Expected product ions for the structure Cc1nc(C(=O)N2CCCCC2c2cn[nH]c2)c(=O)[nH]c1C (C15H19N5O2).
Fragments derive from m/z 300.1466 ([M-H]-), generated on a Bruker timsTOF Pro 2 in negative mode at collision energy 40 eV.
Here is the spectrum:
96.046 = 4, 106.053 = 7, 108.033 = 3,
121.040 = 3, 122.047 = 3, 123.056 = 100,
136.064 = 8, 149.035 = 7, 150.103 = 22,
166.062 = 12, 176.083 = 15, 300.148 = 23
